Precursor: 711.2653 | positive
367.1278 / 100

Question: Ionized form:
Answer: [2M+Na]+
Question: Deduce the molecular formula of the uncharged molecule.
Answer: C19H16N6O
Question: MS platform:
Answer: Bruker timsTOF Pro 2
Question: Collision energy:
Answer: 40 eV
Question: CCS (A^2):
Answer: 248.8
